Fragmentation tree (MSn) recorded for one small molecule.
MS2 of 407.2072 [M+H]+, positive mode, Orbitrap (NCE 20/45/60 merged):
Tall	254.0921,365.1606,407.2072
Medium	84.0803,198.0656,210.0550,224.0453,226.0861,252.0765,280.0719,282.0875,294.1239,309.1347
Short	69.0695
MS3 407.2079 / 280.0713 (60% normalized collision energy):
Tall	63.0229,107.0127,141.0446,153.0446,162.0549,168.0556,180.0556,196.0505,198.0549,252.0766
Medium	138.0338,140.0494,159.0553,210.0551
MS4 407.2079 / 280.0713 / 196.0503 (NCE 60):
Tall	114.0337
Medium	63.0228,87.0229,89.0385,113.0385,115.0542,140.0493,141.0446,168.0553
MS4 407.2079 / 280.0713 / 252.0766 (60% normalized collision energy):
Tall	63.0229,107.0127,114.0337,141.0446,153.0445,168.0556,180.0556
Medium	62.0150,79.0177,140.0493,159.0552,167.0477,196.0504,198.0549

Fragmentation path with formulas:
C23H27N4O3+, minus C8H17N gives C15H10N3O3+, minus C4H4O2 gives C11H6N3O+
C23H27N4O3+, minus C8H17N gives C15H10N3O3+, minus CO gives C14H10N3O2+
Question: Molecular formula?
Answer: C23H26N4O3
Question: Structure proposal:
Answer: CC1CCN(C(=O)c2cc(-c3ccc4c(c3)OCCO4)nc3c2cnn3C(C)C)C1
